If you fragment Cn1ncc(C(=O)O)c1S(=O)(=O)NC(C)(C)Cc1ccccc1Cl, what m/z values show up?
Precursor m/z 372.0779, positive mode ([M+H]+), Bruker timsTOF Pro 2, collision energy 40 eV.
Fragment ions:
MZ	norm. int.	Ion
82.030	0.03
83.061	0.16	C4H7N2+
97.041	0.05	C4H5N2O+
109.040	0.04	C5H5N2O+
125.016	0.03	C7H6Cl+
125.035	0.08	C5H5N2O2+
127.051	0.11	C5H7N2O2+
145.007	0.21	C4H5N2O2S+
206.024	1.00
